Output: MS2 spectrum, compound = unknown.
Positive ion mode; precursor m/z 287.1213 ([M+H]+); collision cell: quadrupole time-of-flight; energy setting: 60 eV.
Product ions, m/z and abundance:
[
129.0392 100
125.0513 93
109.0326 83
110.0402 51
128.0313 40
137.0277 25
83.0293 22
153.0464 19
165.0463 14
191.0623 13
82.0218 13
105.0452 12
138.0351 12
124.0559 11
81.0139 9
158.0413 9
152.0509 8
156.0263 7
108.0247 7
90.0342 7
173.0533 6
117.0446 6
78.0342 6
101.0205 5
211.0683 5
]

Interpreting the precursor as [M+H]+ gives M = 287.1213 - 1.0073, i.e. 286.1140 Da.
How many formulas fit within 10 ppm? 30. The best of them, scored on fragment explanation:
C13H19FN2O2S -3.9 ppm, 94%
C13H16F2N2O3 +3.9 ppm, 100%
C11H13F3N6 -4.7 ppm, 87%
C16H15FN2O2 +7.9 ppm, 74%
The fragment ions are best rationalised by C13H16F2N2O3 (delta +3.9 ppm, RDBE 6).
Subformula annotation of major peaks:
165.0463 C8H6FN2O+, loss of C5H11FO2
153.0464 C7H6FN2O+, loss of C6H11FO2
137.0277 C7H4FNO+, loss of C6H13FNO2
129.0392 C6H5F2N+, loss of C7H12NO3
128.0313 C6H4F2N+, loss of C7H13NO3
125.0513 C6H6FN2+, loss of C7H11FO3
110.0402 C6H5FN+, loss of C7H12FNO3
109.0326 C6H4FN+, loss of C7H13FNO3
105.0452 C6H5N2+, loss of C7H12F2O3
Bond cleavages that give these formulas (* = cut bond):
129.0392 *c1ccc(C(F)F)nc1
128.0313 *c1ccc(C(F)F)nc1
On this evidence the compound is 2-{[6-(difluoromethyl)pyridin-3-yl]formamido}-3,3-dimethylbutanoic acid (C13H16F2N2O3), SMILES CC(C)(C)C(NC(=O)c1ccc(C(F)F)nc1)C(=O)O.
The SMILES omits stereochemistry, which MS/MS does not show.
